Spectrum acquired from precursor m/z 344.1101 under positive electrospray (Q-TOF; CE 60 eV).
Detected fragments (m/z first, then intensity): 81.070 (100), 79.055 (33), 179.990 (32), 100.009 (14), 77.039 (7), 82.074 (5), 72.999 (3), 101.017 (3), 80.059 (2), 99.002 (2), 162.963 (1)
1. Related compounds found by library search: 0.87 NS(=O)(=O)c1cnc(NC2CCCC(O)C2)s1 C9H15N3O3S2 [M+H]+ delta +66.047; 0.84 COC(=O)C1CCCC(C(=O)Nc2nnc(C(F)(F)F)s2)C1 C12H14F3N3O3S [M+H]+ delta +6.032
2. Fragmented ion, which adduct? [M+H]+
3. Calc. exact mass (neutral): 343.1024
4. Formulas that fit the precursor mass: C14H21N3O3S2 (+1.1 ppm), C15H22NO4PS (+6.1 ppm), C10H21N3O8S (-6.2 ppm), C17H15ClFN5 (+8.2 ppm), C12H20F2NO6P (+9.3 ppm); 71 CHNOPSFCl formulas within 10 ppm
5. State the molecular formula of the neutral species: C14H21N3O3S2
6. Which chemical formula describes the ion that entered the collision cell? C14H22N3O3S2+
7. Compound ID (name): N-[5-(tert-butylsulfamoyl)-1,3-thiazol-2-yl]-1-methylcyclopent-2-ene-1-carboxamide
8. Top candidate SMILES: CC(C)(C)NS(=O)(=O)c1cnc(NC(=O)C2(C)C=CCC2)s1
